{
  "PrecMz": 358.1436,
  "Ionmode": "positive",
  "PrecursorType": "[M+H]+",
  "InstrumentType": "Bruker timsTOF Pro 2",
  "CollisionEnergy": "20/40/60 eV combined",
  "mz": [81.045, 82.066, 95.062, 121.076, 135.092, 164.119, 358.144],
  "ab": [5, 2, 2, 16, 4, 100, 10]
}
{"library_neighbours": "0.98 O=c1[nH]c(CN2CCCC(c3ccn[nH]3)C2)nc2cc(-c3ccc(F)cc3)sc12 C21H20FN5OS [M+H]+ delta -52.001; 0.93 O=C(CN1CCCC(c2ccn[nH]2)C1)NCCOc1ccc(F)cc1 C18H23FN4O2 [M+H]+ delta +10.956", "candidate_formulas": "C18H20ClN5O (+1.9 ppm), C13H25FNO7P (+3.0 ppm), C16H24NO6P (+6.2 ppm), C14H24N5O2PS (-7.0 ppm), C19H15N7O (+7.0 ppm); 72 CHNOPSFCl formulas within 10 ppm", "formula": "C18H20ClN5O", "groups": "tertiary amine; benzene ring; piperidine; pyrazole; aryl chloride", "smiles": "Clc1cccc(-c2noc(CCN3CCCC(c4ccn[nH]4)C3)n2)c1"}
